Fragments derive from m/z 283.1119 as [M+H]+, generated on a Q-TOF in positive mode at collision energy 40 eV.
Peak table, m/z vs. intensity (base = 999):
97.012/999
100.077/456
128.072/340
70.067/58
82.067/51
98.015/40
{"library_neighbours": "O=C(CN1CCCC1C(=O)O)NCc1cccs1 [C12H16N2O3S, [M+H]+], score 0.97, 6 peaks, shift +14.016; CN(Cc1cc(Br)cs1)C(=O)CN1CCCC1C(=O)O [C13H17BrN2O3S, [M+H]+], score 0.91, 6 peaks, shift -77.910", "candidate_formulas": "C13H18N2O3S (+2.9 ppm), C11H20F2N2S2 (+3.6 ppm), C14H11FN6 (+6.0 ppm), C13H18F4S (-6.8 ppm), C13H21ClF2S (+9.1 ppm); 31 CHNOPSFCl formulas within 10 ppm", "formula": "C13H18N2O3S", "precursor_ion": "C13H19N2O3S+", "fragments": "128.072 C6H10NO2+; 100.077 C5H10NO+; 97.012 C5H5S+; 82.067 C5H8N+; 70.067 C4H8N+", "smiles": "CN(Cc1cccs1)C(=O)CN1CCCC1C(=O)O", "name": "1-({methyl[(thiophen-2-yl)methyl]carbamoyl}methyl)pyrrolidine-2-carboxylic acid"}
